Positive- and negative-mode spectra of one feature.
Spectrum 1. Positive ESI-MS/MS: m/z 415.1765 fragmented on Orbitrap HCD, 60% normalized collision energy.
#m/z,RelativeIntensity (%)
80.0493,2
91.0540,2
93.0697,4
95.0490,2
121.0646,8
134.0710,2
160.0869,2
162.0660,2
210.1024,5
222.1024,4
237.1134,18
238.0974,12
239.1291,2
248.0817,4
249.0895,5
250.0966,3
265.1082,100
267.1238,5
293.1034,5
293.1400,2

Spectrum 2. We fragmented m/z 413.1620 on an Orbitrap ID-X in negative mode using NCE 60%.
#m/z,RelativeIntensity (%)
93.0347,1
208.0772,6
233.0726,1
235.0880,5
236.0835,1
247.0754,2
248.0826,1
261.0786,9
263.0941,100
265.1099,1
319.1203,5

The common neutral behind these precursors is 414.1692 from 415.1765 as [M+H]+; 414.1693 from 413.1620 as [M-H]-.
1. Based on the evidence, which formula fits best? C24H22N4O3
2. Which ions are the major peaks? from the [M-H]- precursor, 319.1203 C18H15N4O2-, 263.0941 C15H11N4O-, 261.0786 C15H9N4O-, 235.0880 C15H11N2O-
3. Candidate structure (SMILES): CC(Oc1ccccc1)C(=O)N1CCc2c(nc3cc(-c4ccccc4)[nH]n3c2=O)C1
